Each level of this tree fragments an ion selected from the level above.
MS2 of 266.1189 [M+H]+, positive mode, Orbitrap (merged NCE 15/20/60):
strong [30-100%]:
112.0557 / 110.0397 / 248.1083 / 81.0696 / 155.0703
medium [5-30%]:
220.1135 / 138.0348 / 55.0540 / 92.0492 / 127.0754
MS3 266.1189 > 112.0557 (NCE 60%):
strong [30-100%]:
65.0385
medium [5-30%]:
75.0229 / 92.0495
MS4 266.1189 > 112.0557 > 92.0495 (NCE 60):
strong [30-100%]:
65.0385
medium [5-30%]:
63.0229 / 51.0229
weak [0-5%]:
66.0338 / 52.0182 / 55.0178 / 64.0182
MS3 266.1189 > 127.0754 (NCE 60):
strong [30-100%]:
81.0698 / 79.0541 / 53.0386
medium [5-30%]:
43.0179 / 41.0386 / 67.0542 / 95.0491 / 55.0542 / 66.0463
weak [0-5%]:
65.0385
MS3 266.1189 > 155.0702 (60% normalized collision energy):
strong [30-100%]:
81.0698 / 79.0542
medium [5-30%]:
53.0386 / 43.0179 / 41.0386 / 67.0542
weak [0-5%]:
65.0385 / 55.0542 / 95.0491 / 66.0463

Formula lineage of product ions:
C14H17FNO3+ -(C8H10O3)-> C6H7FN+ -(FH)-> C6H6N+
C14H17FNO3+ -(C7H6FNO)-> C7H11O2+
C14H17FNO3+ -(C6H6FN)-> C8H11O3+
- Molecular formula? C14H16FNO3
- Structure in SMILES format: c1cccc(F)c1NC(=O)C1CCCCC1C(=O)O
